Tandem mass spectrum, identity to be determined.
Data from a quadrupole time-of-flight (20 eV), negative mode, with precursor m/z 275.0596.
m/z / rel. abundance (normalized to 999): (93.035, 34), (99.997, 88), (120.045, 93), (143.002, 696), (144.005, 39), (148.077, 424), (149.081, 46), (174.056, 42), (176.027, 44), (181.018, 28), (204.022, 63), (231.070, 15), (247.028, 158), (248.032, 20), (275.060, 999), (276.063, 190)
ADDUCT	[M-H]-
FORMULA	C14H13ClN2O2
SMILES	O=C(NC1CCOc2ccccc21)c1cc(Cl)c[nH]1
NAME	4-chloro-N-(3,4-dihydro-2H-1-benzopyran-4-yl)-1H-pyrrole-2-carboxamide
